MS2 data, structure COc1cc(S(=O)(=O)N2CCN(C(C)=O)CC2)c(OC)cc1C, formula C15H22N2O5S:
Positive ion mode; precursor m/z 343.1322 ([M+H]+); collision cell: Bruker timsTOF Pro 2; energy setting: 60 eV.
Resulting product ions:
65.039,8 77.039,34 [C6H5+] 79.053,7 80.061,2 85.076,11 [C4H9N2+] 91.054,100 [C7H7+] 93.033,6 [C6H5O+] 93.070,4 [C7H9+] 105.034,11 [C7H5O+] 106.041,14 [C7H6O+] 107.049,8 [C7H7O+] 108.057,15 [C7H8O+] 109.028,5 121.029,8 121.065,5 [C8H9O+] 123.081,4 [C8H11O+] 124.052,13 136.052,5 [C8H8O2+] 137.060,11 [C8H9O2+] 139.076,17 [C8H11O2+]
